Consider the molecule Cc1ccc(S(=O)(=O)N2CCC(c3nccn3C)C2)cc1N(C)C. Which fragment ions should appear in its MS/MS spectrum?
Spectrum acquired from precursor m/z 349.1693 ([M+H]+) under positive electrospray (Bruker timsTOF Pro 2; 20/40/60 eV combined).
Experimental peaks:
Dominant (over 30%): 349.170 [C17H25N4O2S+] / 109.077 [C6H9N2+] | Intermediate (5 to 30%): 107.061 [C6H7N2+] / 134.097 [C9H12N+] / 83.061 [C4H7N2+] / 108.068 [C6H8N2+] / 150.102 [C8H12N3+] / 123.087 | Minor (up to 5%): 119.073 [C8H9N+] / 118.065 [C8H8N+] / 91.055 [C7H7+] / 96.069 [C5H8N2+]
